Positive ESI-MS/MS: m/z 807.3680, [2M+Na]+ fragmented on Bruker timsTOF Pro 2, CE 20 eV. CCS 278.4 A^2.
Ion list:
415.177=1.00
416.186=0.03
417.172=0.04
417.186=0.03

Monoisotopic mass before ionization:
392.1882
Molecular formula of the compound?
C19H28N4O3S
Which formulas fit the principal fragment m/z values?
415.177 C19H28N4NaO3S+
